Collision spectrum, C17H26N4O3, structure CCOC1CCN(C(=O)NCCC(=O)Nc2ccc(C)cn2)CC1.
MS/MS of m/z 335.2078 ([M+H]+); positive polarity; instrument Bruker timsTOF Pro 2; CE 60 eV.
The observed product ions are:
92.050   1.00; 109.076   0.99; 84.081   0.40; 145.077   0.27; 128.071   0.20; 135.056   0.12; 121.077   0.09; 100.039   0.07; 112.112   0.07; 163.087   0.07; 110.060   0.05; 82.065   0.03; 156.103   0.03
